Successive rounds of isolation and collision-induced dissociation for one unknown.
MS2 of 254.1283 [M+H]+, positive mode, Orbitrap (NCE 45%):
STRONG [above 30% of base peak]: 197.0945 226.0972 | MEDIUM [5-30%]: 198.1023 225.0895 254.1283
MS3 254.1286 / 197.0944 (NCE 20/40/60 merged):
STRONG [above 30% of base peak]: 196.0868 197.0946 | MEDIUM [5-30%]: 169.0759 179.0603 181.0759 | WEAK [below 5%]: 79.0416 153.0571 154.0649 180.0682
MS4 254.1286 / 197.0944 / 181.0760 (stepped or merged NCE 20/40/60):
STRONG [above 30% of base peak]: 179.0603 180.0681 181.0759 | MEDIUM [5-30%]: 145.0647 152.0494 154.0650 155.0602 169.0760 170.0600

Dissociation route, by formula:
C15H16N3O+, minus C3H5O gives C12H11N3+, minus H2N gives C12H9N2+
Q: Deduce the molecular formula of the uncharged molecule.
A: C15H15N3O
Q: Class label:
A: Benzoquinolines
Q: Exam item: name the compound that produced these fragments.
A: Ethacridine
Q: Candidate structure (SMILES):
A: CCOc1ccc2nc3cc(N)ccc3c(N)c2c1
